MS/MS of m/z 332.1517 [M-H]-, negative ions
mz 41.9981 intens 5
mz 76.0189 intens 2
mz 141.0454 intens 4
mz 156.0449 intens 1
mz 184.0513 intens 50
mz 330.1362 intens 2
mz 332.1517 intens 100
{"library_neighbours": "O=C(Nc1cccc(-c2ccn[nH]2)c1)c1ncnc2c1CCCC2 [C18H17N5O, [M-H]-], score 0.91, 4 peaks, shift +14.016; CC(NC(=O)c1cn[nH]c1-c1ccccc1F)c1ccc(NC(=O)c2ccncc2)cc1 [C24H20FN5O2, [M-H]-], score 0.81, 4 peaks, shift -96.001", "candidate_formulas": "C19H19N5O (0.0 ppm), C15H24FNO6 (+0.6 ppm), C9H25F2N7S2 (+2.7 ppm), C8H22ClF2N9O (-4.2 ppm), C16H25F2NO2S (+4.7 ppm); 19 CHNOPSFCl formulas within 5 ppm", "formula": "C19H19N5O", "fragments": "184.0513 C10H6N3O-; 141.0454 C9H5N2-; 41.9981 CNO-", "smiles": "O=C(Nc1cccc(-c2ccn[nH]2)c1)c1ccc(N2CCCC2)nc1", "instrument": "Orbitrap ID-X", "collision_energy": "stepped or merged NCE 20/45/60"}
